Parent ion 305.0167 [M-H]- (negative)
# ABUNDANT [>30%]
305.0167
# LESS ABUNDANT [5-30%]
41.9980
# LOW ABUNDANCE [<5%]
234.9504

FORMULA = C11H12ClFN2O3S
FRAGMENTS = 41.9980 CNO-
DIAGNOSTIC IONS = 41.9980 = cyanate
SMILES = Fc1ccc(C(=O)NS(=O)(=O)N2CCCC2)cc1Cl
INSTRUMENT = Orbitrap ID-X
COLLISION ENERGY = NCE 20/45/60 merged
